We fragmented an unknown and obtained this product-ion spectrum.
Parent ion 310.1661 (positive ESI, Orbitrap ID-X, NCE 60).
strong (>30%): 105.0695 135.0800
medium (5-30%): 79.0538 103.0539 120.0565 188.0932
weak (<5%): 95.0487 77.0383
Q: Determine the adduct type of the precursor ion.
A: [M+H]+
Q: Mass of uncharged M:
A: 309.1590
Q: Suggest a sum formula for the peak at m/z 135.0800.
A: C9H11O+
Q: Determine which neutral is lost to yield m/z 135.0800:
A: C8H9N5
Q: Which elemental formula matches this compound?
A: C17H19N5O
Q: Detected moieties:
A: methoxy, aniline nitrogen, benzene ring, pyrazole, pyrimidine
Q: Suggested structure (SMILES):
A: COc1ccccc1CCNc1cc(-n2cc(C)cn2)ncn1
Q: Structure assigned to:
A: N-[2-(2-methoxyphenyl)ethyl]-6-(4-methyl-1H-pyrazol-1-yl)pyrimidin-4-amine
